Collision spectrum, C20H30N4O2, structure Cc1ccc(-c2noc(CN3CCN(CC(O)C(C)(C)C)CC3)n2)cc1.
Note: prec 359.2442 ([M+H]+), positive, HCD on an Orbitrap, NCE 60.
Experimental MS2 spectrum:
42.0337	3	C2H4N+
56.0493	6	C3H6N+
57.0697	13	C4H9+
58.0649	16	C3H8N+
70.0648	45	C4H8N+
82.0648	4	C5H8N+
83.0602	3	C4H7N2+
86.0597	19	C4H8NO+
97.0758	13	C5H9N2+
98.0836	100	C5H10N2+
99.0915	2	C5H11N2+
100.0754	19	C5H10NO+
111.0915	8	C6H11N2+
113.1071	16	C6H13N2+
124.0993	7	C7H12N2+
128.0942	2	C6H12N2O+
142.1225	5	C8H16NO+
143.1178	33	C7H15N2O+
156.1382	3	C9H18NO+
199.1806	34	C11H23N2O+
